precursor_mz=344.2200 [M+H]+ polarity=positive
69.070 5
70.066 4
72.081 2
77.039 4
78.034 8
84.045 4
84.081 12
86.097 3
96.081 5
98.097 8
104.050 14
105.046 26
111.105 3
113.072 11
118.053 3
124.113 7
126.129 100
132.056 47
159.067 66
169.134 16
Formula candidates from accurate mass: C17H25N7O (+1.9 ppm), C11H27F2N7O3 (-4.7 ppm), C21H29NO3 (-5.9 ppm), C14H31F2N3O2S (+6.5 ppm), C17H30FN3OS (+9.8 ppm); 24 CHNOPSFCl formulas within 10 ppm. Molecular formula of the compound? C17H25N7O. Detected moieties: tertiary amine, urea, pyridine, piperidine. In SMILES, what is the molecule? CC(CN1CCCCC1)NC(=O)NCc1cccnc1-n1cncn1. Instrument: Bruker timsTOF Pro 2. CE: 60 eV. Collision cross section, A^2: 184.2.
